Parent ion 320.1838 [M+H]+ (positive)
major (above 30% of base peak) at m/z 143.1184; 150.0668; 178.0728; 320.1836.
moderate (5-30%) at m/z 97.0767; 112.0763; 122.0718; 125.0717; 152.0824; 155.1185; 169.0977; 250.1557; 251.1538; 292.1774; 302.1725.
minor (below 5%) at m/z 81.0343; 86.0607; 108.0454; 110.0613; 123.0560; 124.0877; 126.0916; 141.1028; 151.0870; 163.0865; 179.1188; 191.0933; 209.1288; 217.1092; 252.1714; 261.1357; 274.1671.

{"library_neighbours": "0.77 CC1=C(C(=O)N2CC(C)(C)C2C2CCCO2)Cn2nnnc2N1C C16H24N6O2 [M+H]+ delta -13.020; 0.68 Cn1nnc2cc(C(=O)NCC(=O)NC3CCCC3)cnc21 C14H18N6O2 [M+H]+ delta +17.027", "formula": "C14H21N7O2", "smiles": "CC1=C(C(=O)N2CC3OCCN(C)C3C2)Cn2nnnc2N1C", "instrument": "Bruker timsTOF Pro 2", "collision_energy": "20 eV", "ccs": "184.2"}
